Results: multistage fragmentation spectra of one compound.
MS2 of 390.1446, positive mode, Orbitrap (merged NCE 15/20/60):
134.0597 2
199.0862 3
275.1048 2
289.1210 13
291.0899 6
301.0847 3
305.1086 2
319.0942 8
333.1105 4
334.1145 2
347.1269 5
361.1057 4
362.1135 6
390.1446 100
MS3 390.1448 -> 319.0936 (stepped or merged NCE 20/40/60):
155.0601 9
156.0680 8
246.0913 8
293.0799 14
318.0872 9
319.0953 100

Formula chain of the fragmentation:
C22H20N3O4+ -(C4H7O)-> C18H13N3O3+
adduct: [M+H]+
formula: C22H19N3O4
smiles: CCOc1ccc(-c2[nH]nc3nc(-c4cccc(OC)c4)cc(C(=O)O)c23)cc1
